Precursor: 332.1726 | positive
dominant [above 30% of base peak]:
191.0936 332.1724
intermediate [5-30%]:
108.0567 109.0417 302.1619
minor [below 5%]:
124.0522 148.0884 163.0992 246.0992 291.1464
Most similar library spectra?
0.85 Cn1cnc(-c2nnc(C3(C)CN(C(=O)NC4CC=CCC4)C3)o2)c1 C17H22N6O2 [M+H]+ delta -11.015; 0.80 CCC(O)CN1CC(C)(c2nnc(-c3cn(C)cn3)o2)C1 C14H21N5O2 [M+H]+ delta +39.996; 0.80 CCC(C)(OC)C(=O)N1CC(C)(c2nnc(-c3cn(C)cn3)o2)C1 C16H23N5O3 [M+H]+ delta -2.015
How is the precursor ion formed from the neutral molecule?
[M+H]+
Mass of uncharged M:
331.1644
From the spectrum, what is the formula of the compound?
C16H21N5O3
What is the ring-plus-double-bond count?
9
Structure, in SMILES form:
CCC1(C(=O)N2CC(C)(c3nnc(-c4cn(C)cn4)o3)C2)COC1
Instrument:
Bruker timsTOF Pro 2
CE:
20/40/60 eV combined
CCS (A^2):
175.9
